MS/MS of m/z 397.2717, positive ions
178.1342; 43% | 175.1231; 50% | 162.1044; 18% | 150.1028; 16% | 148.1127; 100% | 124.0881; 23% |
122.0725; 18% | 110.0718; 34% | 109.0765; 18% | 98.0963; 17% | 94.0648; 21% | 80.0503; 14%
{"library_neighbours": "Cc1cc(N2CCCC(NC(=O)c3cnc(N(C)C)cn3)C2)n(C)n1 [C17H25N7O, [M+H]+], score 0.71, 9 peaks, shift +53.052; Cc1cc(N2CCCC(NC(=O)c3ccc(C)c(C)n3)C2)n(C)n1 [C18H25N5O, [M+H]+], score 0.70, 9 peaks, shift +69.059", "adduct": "[M+H]+", "candidate_formulas": "C22H32N6O (+1.7 ppm), C17H32F4N6 (+5.0 ppm), C18H38ClFN4O2 (-5.8 ppm), C19H36N6OS (-6.8 ppm), C19H42ClN2O2P (-7.1 ppm); 38 CHNOPSFCl formulas within 10 ppm", "formula": "C22H32N6O", "precursor_ion": "C22H33N6O+", "rdbe": "10", "smiles": "Cc1cc(N2CCCC(NC(=O)c3ccnc(N4CCCC(C)C4)c3)C2)n(C)n1", "instrument": "Bruker timsTOF Pro 2", "collision_energy": "60 eV", "ccs": "197.3"}
